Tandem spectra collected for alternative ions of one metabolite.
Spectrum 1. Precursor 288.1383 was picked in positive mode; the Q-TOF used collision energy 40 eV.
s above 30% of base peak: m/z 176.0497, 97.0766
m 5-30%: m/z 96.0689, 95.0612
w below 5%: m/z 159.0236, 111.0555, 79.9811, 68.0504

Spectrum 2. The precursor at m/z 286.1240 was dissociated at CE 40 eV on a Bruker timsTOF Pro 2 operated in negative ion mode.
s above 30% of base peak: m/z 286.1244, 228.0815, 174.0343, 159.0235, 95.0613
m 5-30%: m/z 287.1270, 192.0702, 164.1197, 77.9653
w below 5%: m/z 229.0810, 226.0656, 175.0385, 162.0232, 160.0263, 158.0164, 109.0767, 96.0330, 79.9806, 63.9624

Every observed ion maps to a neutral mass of 287.1310 from 288.1383 as [M+H]+; 287.1313 from 286.1240 as [M-H]-.
{"formula": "C12H21N3O3S", "fragments": "from the [M+H]+ precursor, 176.0497 C5H10N3O2S+, 97.0766 C5H9N2+, 96.0689 C5H8N2+, 95.0612 C5H7N2+", "smiles": "CCC1(NS(=O)(=O)c2c(C)cnn2C)CCOCC1", "name": "N-(4-ethyloxan-4-yl)-1,4-dimethyl-1H-pyrazole-5-sulfonamide"}
